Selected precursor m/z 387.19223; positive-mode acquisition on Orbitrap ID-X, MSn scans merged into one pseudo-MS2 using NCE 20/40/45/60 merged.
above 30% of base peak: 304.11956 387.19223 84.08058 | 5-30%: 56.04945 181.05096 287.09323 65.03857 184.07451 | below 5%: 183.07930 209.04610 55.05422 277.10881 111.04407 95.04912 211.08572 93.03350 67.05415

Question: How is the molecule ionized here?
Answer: [M+H]+
Question: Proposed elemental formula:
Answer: C22H22N6O
Question: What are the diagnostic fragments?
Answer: 84.08058 = tetrahydropyridinium (piperidine type)
Question: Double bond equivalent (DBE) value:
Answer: 15
Question: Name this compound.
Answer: Btk inhibitor 1
Question: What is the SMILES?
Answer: Nc1ncnc2c1c(-c1ccc(Oc3ccccc3)cc1)nn2C1CCCNC1
